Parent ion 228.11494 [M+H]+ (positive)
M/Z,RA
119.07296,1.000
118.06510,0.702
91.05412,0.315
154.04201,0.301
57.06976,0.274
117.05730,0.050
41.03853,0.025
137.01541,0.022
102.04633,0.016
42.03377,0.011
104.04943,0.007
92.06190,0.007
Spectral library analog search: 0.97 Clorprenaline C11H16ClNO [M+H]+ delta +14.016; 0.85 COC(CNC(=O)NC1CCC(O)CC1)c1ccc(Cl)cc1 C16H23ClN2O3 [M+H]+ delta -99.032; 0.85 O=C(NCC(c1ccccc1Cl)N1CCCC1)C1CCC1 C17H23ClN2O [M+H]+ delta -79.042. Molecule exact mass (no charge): 227.1077. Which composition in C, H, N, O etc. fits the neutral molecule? C12H18ClNO. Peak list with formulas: 154.04201 C8H9ClN+, 119.07296 C8H9N+, 118.06510 C8H8N+, 91.05412 C7H7+, 57.06976 C4H9+. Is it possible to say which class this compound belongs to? Halobenzenes. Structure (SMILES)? c1(C(O)CNC(C)(C)C)ccccc1Cl. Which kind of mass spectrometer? Orbitrap ID-X. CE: 60% (normalized).
